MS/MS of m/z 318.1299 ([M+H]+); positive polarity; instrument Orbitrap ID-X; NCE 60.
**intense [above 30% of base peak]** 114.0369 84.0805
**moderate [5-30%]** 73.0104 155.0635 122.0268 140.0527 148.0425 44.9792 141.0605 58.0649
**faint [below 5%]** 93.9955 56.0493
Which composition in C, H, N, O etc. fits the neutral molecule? C13H23N3O2S2. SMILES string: Cc1nc(C)c(C(C)N(C)S(=O)(=O)N2CCCCC2)s1.
